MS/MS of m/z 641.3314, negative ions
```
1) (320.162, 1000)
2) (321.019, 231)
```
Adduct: [2M-H]-
Formula: C16H23N3O4
Precursor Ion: C32H45N6O8-
Instrument: Bruker timsTOF Pro 2
Collision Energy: 20 eV
Ccs: 247.0
